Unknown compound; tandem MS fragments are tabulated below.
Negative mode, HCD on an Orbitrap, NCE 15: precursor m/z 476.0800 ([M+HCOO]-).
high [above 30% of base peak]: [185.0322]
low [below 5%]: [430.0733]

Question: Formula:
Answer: C17H11F6N5O2
Question: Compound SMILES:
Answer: O=C(NCc1ccc(OC(F)(F)F)cc1)c1nnn(-c2ccc(C(F)(F)F)cc2)n1
